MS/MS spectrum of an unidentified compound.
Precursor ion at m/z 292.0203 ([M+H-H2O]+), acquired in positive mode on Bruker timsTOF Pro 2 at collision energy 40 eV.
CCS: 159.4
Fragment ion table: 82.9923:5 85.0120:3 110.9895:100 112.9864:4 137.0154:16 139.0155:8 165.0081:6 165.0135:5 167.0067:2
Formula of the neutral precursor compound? C14H12ClNO3S. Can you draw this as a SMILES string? O=C(O)CC(NC(=O)c1ccsc1)c1ccccc1Cl.
